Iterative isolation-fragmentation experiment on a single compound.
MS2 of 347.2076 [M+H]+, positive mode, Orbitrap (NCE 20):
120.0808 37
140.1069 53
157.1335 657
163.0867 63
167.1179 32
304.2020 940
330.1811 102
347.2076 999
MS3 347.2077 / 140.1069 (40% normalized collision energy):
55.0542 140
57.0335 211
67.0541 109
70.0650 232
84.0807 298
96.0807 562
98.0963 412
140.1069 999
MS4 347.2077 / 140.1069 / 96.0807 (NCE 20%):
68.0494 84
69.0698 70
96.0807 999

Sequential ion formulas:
C18H27N4O3+, minus C10H13N3O2 gives C8H14NO+, minus C2H4O gives C6H10N+
Question: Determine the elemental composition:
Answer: C18H26N4O3
Question: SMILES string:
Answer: NC(=O)NC(Cc1ccccc1)C(=O)NCC1CN2CCCC2CO1
